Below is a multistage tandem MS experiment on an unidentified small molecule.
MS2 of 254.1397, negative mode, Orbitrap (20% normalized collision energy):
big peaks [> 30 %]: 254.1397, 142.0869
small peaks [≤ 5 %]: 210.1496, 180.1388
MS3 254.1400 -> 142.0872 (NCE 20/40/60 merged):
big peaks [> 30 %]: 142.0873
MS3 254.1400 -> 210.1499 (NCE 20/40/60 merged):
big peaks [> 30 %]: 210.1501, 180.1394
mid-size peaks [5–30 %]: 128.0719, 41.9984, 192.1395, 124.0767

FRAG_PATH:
C13H20NO4- -(C6H8O2)-> C7H12NO2-
C13H20NO4- -(CO2)-> C12H20NO2-
Ion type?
[M-H]-
What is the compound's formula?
C13H21NO4
Give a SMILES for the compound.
O=C(O)CC1CCN(C(=O)CC2CCCO2)CC1
